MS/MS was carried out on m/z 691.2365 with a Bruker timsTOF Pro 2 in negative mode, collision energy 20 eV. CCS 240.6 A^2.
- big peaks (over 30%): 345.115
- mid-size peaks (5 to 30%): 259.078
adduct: [2M-H]-
formula: C19H19FO5
